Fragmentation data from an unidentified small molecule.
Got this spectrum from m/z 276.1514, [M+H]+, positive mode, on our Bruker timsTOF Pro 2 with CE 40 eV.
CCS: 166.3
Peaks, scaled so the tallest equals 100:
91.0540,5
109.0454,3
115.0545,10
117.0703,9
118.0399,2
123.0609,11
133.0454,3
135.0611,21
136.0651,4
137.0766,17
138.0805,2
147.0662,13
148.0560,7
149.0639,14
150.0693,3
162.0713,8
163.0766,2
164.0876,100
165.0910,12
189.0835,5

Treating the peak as [M+H]+ leaves a neutral of 276.1514 - 1.0073 = 275.1441 Da.
Of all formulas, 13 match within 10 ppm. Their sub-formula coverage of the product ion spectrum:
C12H19F2N3O2 -1.5 ppm, 21%
C15H18FN3O +2.7 ppm, 90%
C13H23FNO2P -3.3 ppm, 19%
C8H15F2N9 +8.3 ppm, 85%
C10H21N5O2S +9.2 ppm, 58%
On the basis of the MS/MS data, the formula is C15H18FN3O (+2.7 ppm; 8 rings and double bonds).
Which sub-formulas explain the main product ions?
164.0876 C10H11FN+, loss of C5H8N2O
149.0639 C9H8FN+, loss of C6H11N2O
137.0766 C9H10F+, loss of C6H9N3O
135.0611 C9H8F+, loss of C6H11N3O
123.0609 C8H8F+, loss of C7H11N3O
117.0703 C9H9+, loss of C6H10FN3O
115.0545 C9H7+, loss of C6H12FN3O
Q: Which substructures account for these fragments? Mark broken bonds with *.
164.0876 *CN1CCc2cc(F)ccc2C1
149.0639 *N1CCc2cc(F)ccc2C1
137.0766 *CCc1cc(F)ccc1C*
135.0611 *CCc1cc(F)ccc1C*
Identified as CC(C)c1nc(CN2CCc3cc(F)ccc3C2)no1 (molecular formula C15H18FN3O).
